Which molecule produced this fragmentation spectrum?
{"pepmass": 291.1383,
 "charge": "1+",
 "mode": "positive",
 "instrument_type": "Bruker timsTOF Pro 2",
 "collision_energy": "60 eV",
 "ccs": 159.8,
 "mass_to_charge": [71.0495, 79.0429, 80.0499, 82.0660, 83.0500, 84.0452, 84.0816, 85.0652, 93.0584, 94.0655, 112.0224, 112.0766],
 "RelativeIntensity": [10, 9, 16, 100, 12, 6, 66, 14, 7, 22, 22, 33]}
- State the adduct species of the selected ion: [M+H]+
- Neutral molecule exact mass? 290.1300
- Formula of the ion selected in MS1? C12H23N2O4S+
- Proposed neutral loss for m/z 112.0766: C6H13NO3S
- Fingerprint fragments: 84.0816 = tetrahydropyridinium (piperidine type)
- Neutral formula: C12H22N2O4S
- Structure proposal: CNC(=O)C1CCN(S(=O)(=O)CC2CCCO2)CC1
